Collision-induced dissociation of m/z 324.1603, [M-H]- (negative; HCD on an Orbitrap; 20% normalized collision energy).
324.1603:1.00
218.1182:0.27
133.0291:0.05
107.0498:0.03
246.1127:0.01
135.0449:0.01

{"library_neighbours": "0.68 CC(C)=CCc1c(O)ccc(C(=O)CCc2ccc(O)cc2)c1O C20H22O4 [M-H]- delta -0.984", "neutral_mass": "325.1678", "formula": "C20H23NO3", "precursor_ion": "C20H22NO3-", "smiles": "O=C(Cc1ccc(O)cc1)N1CCCC1CC(O)c1ccccc1"}
